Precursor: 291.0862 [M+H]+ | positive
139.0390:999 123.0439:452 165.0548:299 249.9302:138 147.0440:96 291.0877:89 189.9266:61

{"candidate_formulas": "C15H14O6 (-0.4 ppm), C16H18OS2 (-3.4 ppm), C12H6N10 (+4.3 ppm), C12H15FO7 (-4.3 ppm); 28 CHNOPSFCl formulas within 5 ppm", "formula": "C15H14O6", "precursor_ion": "C15H15O6+", "fragments": "165.0548 C9H9O3+; 139.0390 C7H7O3+; 123.0439 C7H7O2+", "class": "Phenylpropanoids and polyketides > Flavonoids > Flavans", "np_class": "Shikimates and Phenylpropanoids / Flavonoids / Flavan-3-ols", "smiles": "Oc1cc(O)c2c(c1)OC(c1ccc(O)c(O)c1)C(O)C2", "reported_from": "Camellia sinensis, Vitis vinifera, Malus pumila and others", "instrument": "Orbitrap ID-X", "collision_energy": "NCE 15%"}
